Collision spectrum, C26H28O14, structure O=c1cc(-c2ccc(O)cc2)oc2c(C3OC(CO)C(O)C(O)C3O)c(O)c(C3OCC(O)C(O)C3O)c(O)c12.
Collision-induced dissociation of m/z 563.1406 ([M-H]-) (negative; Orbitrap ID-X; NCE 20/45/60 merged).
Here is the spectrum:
**Major (over 30%)** 297.0752, 353.0638, 383.0747, 563.1385
**Moderate (5 to 30%)** 117.0344, 282.0520, 283.0598, 295.0593, 296.0674, 309.0752, 311.0544, 323.0542, 325.0697, 337.0698, 365.0644, 413.0851
